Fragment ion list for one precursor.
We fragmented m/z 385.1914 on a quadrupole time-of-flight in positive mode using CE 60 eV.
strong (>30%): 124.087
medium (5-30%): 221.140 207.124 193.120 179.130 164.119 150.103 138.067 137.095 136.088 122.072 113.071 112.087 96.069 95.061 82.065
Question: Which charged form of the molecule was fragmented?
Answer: [M+H]+
Question: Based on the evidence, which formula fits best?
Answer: C17H28N4O4S
Question: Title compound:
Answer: N-[2-(cyclopropylmethoxy)ethyl]-N-[1-(1,3-dimethyl-1H-pyrazol-5-yl)-2-oxopiperidin-3-yl]methanesulfonamide
Question: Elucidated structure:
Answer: Cc1cc(N2CCCC(N(CCOCC3CC3)S(C)(=O)=O)C2=O)n(C)n1
